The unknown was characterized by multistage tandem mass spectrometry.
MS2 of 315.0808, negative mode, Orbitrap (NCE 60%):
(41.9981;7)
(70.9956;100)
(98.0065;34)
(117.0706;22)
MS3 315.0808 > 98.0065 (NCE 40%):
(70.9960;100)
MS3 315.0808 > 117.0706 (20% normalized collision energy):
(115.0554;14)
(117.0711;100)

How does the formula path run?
C16H15N2O3S- -(C12H11NO3)-> C4H4NS-
C16H15N2O3S- -(C7H6N2O3S)-> C9H9-
adduct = [M-H]-
formula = C16H16N2O3S
smiles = Cc1ncsc1C(=O)N1CC(C(=O)O)C(c2ccccc2)C1
name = (3S,4R)-1-(4-methyl-1,3-thiazole-5-carbonyl)-4-phenylpyrrolidine-3-carboxylic acid
